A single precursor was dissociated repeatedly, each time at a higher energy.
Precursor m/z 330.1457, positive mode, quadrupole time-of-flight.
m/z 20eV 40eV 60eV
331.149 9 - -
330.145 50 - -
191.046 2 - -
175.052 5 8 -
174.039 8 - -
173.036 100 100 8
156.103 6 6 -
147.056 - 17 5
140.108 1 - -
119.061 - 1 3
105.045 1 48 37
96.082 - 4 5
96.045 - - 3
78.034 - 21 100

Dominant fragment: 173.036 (C9H5N2O2+) at low energy, 78.034 (C5H4N+) at high energy.
- Ion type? [M+H]+
- What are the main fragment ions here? 173.036 C9H5N2O2+, 147.056 C8H7N2O+, 78.034 C5H4N+
- Identify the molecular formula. C17H19N3O4
- Structure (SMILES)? c1ccc2ncc(C(=O)N3CCCC(CCC(=O)O)C3)c(=O)n2c1
